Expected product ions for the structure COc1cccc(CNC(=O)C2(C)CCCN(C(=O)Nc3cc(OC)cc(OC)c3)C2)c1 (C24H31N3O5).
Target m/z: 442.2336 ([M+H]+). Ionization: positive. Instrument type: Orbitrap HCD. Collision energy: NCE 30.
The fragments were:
[
m=98.0964 i=213 = C6H12N+
m=121.0648 i=1000 = C8H9O+
m=126.0914 i=28 = C7H12NO+
m=180.0659 i=224 = C9H10NO3+
m=261.1604 i=76 = C15H21N2O2+
m=263.1763 i=251 = C15H23N2O2+
m=289.1558 i=112 = C16H21N2O3+
]
